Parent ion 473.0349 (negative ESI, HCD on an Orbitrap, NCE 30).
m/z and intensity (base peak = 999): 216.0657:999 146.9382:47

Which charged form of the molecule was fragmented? [M+HCOO]-
Monoisotopic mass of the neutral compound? 428.0372
Give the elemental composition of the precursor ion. C21H18BrN2O6-
Fragment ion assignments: 216.0657 C12H10NO3-
Give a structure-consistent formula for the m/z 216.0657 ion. C12H10NO3-
Which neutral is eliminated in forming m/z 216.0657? C9H8BrNO3
What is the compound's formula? C20H17BrN2O4
How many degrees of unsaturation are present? 13
Substructure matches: ester, amide, methoxy, benzene ring, pyridine, aryl bromide
Compound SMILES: COC(=O)c1cc(OCC(=O)Nc2ccc(Br)cc2)c2cc(C)ccc2n1
